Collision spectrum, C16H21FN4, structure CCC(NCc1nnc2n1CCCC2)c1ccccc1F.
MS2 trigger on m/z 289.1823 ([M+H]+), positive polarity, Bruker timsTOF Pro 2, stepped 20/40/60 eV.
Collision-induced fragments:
MZ, rel. int. [%], Annotation
82.041, 6, C3H4N3+
83.030, 2, 
83.049, 3, C3H5N3+
96.056, 3, C4H6N3+
109.046, 48, C7H6F+
124.088, 100, C6H10N3+
136.088, 25, C7H10N3+
137.079, 8, 
153.114, 44, C7H13N4+
289.183, 33, C16H22FN4+
CCS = 163.8
